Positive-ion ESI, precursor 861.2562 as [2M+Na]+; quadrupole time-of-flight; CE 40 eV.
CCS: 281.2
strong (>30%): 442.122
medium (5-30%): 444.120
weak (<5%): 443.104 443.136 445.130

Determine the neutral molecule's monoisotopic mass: 419.1337. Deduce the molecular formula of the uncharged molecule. C20H25N3O3S2.
